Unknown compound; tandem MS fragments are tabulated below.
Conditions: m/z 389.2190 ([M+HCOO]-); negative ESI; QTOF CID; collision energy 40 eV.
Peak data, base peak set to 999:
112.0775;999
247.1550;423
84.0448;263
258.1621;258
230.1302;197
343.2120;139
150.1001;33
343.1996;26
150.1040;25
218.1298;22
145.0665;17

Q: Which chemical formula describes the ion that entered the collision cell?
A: C20H29N4O4-
Q: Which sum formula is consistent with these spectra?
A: C19H28N4O2
Q: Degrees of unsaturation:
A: 8
Q: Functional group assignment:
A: amide; pyrrolidine; imidazole
Q: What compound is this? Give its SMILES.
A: Cn1cncc1C1CN(C(=O)CC2CCC2)CC1CNC(=O)C1CC1
